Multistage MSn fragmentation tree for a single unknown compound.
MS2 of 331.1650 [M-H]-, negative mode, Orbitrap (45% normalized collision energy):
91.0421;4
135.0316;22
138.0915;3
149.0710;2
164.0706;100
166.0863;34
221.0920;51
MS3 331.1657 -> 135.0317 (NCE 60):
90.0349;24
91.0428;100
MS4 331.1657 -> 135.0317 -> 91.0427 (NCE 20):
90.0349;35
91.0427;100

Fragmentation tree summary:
C18H23N2O4- -(C11H18NO2)-> C7H5NO2- -(CO2)-> C6H5N-
1. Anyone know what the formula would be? C18H24N2O4
2. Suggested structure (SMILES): CCOC(=O)c1cccc(NC(=O)CNC(=O)C2CCCCC2)c1
